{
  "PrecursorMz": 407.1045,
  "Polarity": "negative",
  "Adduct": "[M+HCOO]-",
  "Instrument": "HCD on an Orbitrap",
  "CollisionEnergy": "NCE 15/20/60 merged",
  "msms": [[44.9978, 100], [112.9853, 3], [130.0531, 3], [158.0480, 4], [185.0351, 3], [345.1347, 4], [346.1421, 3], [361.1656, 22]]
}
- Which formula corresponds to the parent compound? C17H14N8S
- Propose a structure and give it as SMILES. Cn1cc(-c2ccc3nnc(Sc4ccc5nn(C)cc5c4)n3n2)cn1
- Identify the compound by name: c-Met inhibitor 1
